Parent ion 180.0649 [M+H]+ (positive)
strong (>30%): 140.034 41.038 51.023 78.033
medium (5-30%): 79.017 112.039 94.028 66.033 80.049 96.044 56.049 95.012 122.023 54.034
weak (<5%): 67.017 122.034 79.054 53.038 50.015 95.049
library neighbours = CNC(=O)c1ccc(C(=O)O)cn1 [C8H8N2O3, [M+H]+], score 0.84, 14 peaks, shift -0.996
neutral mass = 179.0582
candidate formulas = C4H10ClN5O (+1.3 ppm), C7H11F2NS (-2.3 ppm), C9H9NO3 (-3.5 ppm)
formula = C9H9NO3
fragments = 140.034 C6H6NO3+, 112.039 C5H6NO2+, 79.017 C5H3O+, 78.033 C5H4N+, 41.038 C3H5+
rdbe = 6
smiles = O=C(O)c1ccc(=O)n(C2CC2)c1
name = 1-cyclopropyl-6-oxo-1,6-dihydropyridine-3-carboxylic acid
instrument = Orbitrap ID-X
collision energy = NCE 60
